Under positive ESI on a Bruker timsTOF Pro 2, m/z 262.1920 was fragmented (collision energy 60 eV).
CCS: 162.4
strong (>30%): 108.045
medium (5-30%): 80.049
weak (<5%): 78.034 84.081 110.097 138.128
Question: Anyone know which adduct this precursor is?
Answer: [M+H]+
Question: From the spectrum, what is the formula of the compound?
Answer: C15H23N3O
Question: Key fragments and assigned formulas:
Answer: 138.128 C9H16N+; 108.045 C6H6NO+; 84.081 C5H10N+; 80.049 C5H6N+
Question: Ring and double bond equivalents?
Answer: 6
Question: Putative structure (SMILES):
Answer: Cc1c[nH]cc1C(=O)NC1CCN(C2CCC2)CC1
